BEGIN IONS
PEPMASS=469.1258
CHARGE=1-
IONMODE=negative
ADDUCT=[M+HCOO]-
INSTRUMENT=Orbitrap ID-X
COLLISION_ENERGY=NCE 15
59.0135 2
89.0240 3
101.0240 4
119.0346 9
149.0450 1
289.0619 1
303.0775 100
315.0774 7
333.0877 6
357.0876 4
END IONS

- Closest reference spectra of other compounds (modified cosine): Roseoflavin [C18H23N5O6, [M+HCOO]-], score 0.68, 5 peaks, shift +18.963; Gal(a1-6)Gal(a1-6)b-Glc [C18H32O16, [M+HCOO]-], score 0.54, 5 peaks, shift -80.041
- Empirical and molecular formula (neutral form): C21H25ClO7
- Assign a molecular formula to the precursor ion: C22H26ClO9-
- Which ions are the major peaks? 315.0774 C18H16ClO3-, 303.0775 C17H16ClO3-, 119.0346 C4H7O4-
- What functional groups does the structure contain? alcohol; benzene ring; aryl chloride
- Elucidated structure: C(O)C1OC(O)(c2ccc(Cl)c(Cc3ccc(OCC)cc3)c2)C(O)C(O)C1O
- Identity: Dapagliflozin impurity
